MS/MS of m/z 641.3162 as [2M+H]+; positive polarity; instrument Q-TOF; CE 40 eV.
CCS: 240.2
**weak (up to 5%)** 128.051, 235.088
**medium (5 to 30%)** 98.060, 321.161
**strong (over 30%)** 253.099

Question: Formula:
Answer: C17H21FN2O3
Question: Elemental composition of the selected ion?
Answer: C34H43F2N4O6+
Question: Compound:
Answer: (2R)-N-[2-(cyclopentyloxy)-4-fluorophenyl]-6-oxopiperidine-2-carboxamide
Question: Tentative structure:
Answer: O=C1CCCC(C(=O)Nc2ccc(F)cc2OC2CCCC2)N1
